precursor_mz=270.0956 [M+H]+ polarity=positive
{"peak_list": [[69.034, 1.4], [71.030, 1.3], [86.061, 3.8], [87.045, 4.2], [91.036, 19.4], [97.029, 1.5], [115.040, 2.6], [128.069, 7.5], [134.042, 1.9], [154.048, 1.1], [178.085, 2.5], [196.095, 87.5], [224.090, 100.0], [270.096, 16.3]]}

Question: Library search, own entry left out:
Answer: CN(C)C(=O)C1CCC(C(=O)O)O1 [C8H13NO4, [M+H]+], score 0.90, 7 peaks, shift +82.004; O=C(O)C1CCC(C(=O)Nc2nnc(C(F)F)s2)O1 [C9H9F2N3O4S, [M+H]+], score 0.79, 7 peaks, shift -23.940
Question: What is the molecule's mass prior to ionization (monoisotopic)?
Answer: 269.0875
Question: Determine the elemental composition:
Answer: C10H14F3NO4
Question: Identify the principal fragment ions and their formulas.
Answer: 224.090 C9H13F3NO2+, 196.095 C8H13F3NO+, 91.036 C4H5F2+
Question: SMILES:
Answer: O=C(O)C1CCC(C(=O)NCCCC(F)(F)F)O1
Question: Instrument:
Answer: Bruker timsTOF Pro 2
Question: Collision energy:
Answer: stepped 20/40/60 eV
Question: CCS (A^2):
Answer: 151.6
